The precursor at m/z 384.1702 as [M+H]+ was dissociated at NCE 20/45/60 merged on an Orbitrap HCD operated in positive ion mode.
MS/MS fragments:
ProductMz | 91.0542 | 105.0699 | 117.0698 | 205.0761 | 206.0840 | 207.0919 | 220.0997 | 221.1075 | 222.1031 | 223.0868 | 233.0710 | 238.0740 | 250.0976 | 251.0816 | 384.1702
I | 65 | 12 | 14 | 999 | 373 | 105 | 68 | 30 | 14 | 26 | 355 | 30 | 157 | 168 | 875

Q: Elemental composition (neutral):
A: C24H21N3O2
Q: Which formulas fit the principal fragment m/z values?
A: 250.0976 C15H12N3O+; 233.0710 C15H9N2O+; 207.0919 C14H11N2+; 206.0840 C14H10N2+; 205.0761 C14H9N2+
Q: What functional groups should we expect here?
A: amide, alcohol, benzene ring, pyridine
Q: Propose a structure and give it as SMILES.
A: O=C(NC(CO)Cc1ccccc1)c1cc(-c2ccccn2)nc2ccccc12
